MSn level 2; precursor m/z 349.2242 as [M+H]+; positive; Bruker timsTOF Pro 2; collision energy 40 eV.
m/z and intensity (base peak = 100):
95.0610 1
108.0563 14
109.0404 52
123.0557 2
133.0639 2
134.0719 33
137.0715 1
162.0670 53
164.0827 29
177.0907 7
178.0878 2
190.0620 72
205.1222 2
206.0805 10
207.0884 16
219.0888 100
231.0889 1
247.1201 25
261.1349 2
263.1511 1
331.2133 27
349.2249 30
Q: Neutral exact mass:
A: 348.2161
Q: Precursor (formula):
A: C18H29N4O3+
Q: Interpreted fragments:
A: 331.2133 C18H27N4O2+; 247.1201 C12H15N4O2+; 219.0888 C10H11N4O2+; 190.0620 C9H8N3O2+; 164.0827 C8H10N3O+; 162.0670 C8H8N3O+; 134.0719 C7H8N3+; 109.0404 C5H5N2O+
Q: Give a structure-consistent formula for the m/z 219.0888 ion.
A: C10H11N4O2+
Q: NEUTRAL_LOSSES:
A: H2O (water) to 331.2133
Q: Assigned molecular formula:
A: C18H28N4O3
Q: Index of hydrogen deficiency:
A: 7
Q: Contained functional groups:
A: amide; alcohol; pyrazole
Q: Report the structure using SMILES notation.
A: CCC(O)(CC)C(C)(C)CNC(=O)c1oc(-c2cnn(C)c2)nc1C
